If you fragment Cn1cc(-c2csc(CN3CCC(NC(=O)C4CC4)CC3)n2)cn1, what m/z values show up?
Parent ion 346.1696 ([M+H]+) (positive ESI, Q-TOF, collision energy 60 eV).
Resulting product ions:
# ProductMz,Height [%],assignment
69.034,16,C4H5O+
70.066,56,C4H8N+
96.081,4,C6H10N+
108.998,2,C5H3NS+
110.006,5,C5H4NS+
111.014,7,C5H5NS+
113.108,17,C6H13N2+
124.076,3,C7H10NO+
137.017,4,C6H5N2S+
138.025,100,C6H6N2S+
138.092,52,C8H12NO+
152.108,4,C9H14NO+
178.044,5,C8H8N3S+
Ion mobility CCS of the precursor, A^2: 185.6
